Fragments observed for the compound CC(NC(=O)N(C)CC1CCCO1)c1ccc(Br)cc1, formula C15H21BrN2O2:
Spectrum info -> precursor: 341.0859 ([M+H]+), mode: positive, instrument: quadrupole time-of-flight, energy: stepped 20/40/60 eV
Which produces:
m/z	INTENSITY	Annotation
116.1075	1.00	C6H14NO+
85.0651	0.16	C5H9O+
104.0625	0.13	C8H8+
98.0969	0.09	C6H12N+
70.0656	0.04	C4H8N+
182.9808	0.04	C8H8Br+
67.0550	0.03	C5H7+
159.1136	0.03	C7H15N2O2+
341.0875	0.03	C15H22BrN2O2+
103.0547	0.02	C8H7+
Ion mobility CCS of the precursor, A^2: 174.3
